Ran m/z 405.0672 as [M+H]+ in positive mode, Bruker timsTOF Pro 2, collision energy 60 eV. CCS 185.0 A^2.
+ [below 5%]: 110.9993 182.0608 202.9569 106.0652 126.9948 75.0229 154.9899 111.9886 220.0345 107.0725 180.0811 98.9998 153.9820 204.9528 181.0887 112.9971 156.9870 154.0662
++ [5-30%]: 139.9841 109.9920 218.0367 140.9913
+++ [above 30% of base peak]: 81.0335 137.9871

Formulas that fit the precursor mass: C19H17ClN2O4S (+0.4 ppm), C21H8N8S (+1.6 ppm), C16H15ClF6O3 (-3.6 ppm), C13H17Cl2F3N4O3 (-7.6 ppm), C15H27Cl2O2PS2 (+7.9 ppm); 253 CHNOPSFCl formulas within 10 ppm
Give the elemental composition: C19H17ClN2O4S
Major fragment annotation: 218.0367 C12H9ClNO+, 182.0608 C12H8NO+, 110.9993 C6H4Cl+, 81.0335 C5H5O+
Structural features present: amide; aniline nitrogen; sulfonamide; benzene ring; furan; aryl chloride
Molecular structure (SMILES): CN(c1ccccc1)S(=O)(=O)c1ccc(Cl)c(C(=O)NCc2ccco2)c1
